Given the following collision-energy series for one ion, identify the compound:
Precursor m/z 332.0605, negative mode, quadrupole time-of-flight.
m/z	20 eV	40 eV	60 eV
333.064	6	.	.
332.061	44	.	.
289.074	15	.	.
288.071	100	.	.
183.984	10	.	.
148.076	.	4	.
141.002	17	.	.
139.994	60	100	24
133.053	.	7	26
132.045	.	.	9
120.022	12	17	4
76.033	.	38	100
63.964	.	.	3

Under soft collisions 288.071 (C15H14NO3S-) leads; under hard collisions 76.033 (C6H4-) leads.
The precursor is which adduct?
[M-H]-
For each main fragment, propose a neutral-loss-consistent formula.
288.071 C15H14NO3S-, 141.002 C6H5O2S-, 139.994 C6H4O2S-, 133.053 C8H7NO-, 120.022 C7H4O2-, 76.033 C6H4-
What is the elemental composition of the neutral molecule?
C16H15NO5S
Can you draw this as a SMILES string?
COc1ccc2c(c1)CCN2S(=O)(=O)c1ccc(C(=O)O)cc1
